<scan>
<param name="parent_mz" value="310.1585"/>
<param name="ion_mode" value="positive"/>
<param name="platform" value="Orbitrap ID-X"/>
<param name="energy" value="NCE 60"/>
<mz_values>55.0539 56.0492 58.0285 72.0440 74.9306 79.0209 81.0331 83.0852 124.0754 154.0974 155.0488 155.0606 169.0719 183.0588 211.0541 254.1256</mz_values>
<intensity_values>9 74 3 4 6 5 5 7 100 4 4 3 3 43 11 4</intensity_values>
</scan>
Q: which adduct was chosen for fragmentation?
[M+H]+
State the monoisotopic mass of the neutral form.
309.1511
Elemental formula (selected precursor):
C15H24N3O2S+
Formula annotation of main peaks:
211.0541 C9H11N2O2S+, 183.0588 C8H11N2OS+, 124.0754 C7H10NO+, 83.0852 C6H11+, 81.0331 C5H5O+, 72.0440 C3H6NO+, 56.0492 C3H6N+, 55.0539 C4H7+
Any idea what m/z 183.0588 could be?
C8H11N2OS+
Fragment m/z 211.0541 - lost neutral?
C6H13N
Suggest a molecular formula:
C15H23N3O2S
Unsaturation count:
6
Annotated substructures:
amide; thioether; pyrimidine
Enter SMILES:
CCc1c(C)[nH]c(SCC(=O)NC2CCCCC2)nc1=O
